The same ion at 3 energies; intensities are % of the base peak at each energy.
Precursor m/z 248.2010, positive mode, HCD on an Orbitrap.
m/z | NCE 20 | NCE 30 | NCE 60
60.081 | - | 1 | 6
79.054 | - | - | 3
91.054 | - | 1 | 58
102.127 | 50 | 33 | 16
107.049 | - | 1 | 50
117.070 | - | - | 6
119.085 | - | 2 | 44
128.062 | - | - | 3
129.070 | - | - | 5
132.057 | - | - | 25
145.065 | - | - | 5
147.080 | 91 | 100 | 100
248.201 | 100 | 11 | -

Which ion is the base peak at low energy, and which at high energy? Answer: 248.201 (C16H26NO+) and 147.080 (C10H11O+), respectively.
Note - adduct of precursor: [M+H]+. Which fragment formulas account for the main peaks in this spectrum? 147.080 C10H11O+, 132.057 C9H8O+, 119.085 C9H11+, 107.049 C7H7O+, 102.127 C6H16N+, 91.054 C7H7+. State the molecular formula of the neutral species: C16H25NO. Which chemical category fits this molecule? Benzenoids / Tetralins. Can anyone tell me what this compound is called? 8-OH-Dpat. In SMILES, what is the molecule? CCCN(CCC)C1CCc2cccc(O)c2C1.
